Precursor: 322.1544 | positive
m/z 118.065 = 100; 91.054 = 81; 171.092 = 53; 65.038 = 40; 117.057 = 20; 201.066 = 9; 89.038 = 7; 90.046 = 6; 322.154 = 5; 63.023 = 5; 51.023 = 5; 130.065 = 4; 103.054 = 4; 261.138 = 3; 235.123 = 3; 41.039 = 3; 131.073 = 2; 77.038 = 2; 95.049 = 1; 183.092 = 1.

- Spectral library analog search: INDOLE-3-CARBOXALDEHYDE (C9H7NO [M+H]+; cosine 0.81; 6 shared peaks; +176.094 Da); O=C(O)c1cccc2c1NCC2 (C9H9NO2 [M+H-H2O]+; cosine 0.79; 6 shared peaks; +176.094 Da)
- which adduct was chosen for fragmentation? [M+H]+
- Possible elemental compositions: C11H20F5N3O2 (-1.4 ppm), C19H19N3O2 (-1.9 ppm), C12H24F4NO2P (-3.0 ppm), C12H19N9S (-4.0 ppm), C13H25Cl2N5 (-4.9 ppm); 18 CHNOPSFCl formulas within 5 ppm
- Based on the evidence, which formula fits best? C19H19N3O2
- The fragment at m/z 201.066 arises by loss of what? C8H11N
- Key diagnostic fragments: 91.054 = benzyl/tropylium; 77.038 = phenyl
- Write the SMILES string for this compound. CC(NC(=O)OCc1ccccc1)c1ncc(-c2ccccc2)[nH]1
- Instrument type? Orbitrap ID-X, MSn scans merged into one pseudo-MS2
- CE: stepped or merged NCE 20/30/40/60
